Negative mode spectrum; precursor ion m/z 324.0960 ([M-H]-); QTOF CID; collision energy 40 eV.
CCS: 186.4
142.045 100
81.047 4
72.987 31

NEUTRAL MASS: 325.1031
CANDIDATE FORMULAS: C13H19N5OS2 (+0.5 ppm), C10H20N3O7P (-1.9 ppm), C12H23NO5S2 (+4.6 ppm); 56 CHNOPSFCl formulas within 10 ppm
FORMULA: C13H19N5OS2
SMILES: Cc1cnc(C(C)CNC(=O)Nc2nnc(CCC)s2)s1
